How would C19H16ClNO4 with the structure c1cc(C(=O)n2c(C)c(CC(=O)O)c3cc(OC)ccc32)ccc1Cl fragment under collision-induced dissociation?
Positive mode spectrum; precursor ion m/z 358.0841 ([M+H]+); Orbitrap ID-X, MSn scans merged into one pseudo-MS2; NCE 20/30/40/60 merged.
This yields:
data = [(44.0495, 7), (74.0150, 10, "C6H2+"), (75.0228, 66, "C6H3+"), (84.9838, 5), (93.0333, 5), (94.0412, 8), (110.9994, 11, "C6H4Cl+"), (114.0912, 10), (129.0099, 41), (138.9945, 100, "C7H4ClO+"), (139.0055, 39), (174.0915, 7, "C11H12NO+")]
